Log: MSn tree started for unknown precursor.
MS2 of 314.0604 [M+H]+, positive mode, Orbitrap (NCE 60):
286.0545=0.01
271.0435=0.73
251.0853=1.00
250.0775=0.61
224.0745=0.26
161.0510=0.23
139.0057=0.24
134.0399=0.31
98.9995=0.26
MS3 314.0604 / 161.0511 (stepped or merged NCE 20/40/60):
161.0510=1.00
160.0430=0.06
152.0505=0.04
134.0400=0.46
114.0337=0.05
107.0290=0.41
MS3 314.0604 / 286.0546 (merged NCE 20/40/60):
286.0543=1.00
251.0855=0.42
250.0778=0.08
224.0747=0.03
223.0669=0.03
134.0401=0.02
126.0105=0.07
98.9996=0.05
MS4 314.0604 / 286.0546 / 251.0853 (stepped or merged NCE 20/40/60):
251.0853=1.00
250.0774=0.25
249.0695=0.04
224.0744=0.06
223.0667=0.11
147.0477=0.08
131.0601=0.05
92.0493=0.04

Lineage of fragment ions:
C15H10ClFN5+, minus N2 gives C15H10ClFN3+, minus Cl gives C15H10FN3+
What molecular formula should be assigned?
C15H9ClFN5
Report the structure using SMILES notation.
c1(-c2nnnn2-c2ccc(Cl)cc2)c[nH]c2ccc(F)cc12
